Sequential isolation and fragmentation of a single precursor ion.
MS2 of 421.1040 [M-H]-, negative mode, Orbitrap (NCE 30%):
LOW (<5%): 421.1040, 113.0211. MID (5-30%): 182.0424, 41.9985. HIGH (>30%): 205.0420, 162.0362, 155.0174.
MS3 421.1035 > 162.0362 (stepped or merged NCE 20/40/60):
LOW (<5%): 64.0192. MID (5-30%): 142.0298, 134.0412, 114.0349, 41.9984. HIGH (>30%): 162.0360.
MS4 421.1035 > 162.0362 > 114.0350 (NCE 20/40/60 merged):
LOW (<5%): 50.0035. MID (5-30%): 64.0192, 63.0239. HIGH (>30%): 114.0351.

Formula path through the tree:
C20H19F2N2O4S- -(C11H14FNO3S)-> C9H5FNO- -(CHFO)-> C8H4N-
Question: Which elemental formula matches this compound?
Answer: C20H20F2N2O4S
Question: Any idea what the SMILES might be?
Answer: Cc1ccc(S(=O)(=O)CCCN2C(=O)NC(C)(c3ccc(F)cc3F)C2=O)cc1
